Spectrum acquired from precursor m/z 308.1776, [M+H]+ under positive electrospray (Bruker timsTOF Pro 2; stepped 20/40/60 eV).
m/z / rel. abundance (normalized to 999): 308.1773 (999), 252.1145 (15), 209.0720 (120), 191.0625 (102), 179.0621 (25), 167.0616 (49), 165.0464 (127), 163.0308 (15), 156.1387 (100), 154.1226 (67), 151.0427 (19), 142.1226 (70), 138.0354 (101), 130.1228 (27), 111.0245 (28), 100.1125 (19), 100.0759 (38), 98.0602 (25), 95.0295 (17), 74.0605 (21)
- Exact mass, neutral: 307.1696
- Which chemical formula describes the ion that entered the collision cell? C16H23FN3O2+
- If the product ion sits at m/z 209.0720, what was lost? C6H13N
- Are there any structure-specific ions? 100.0759 = methylene-morpholinium
- Formula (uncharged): C16H22FN3O2
- Propose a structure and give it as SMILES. c1(NCC2CN(CC(C)C)CCO2)nc2cc(F)ccc2o1
